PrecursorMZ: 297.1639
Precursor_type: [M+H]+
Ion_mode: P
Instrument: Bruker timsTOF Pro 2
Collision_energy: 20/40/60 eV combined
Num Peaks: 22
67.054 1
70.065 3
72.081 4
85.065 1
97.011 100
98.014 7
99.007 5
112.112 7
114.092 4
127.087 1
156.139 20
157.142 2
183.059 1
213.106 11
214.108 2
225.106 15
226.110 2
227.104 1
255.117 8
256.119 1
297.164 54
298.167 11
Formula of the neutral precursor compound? C15H24N2O2S
SMILES: CC(C)N(CC(=O)NCc1cccs1)C1CCOCC1
